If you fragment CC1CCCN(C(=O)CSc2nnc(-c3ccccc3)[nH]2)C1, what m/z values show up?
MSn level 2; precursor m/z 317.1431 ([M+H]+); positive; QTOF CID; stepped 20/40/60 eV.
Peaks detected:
77.039 → 3
98.097 → 4
100.113 → 61
103.043 → 9
104.050 → 33
131.061 → 6
144.085 → 3
146.072 → 7
161.018 → 11
190.044 → 100
218.039 → 64
317.144 → 52
CCS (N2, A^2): 175.9
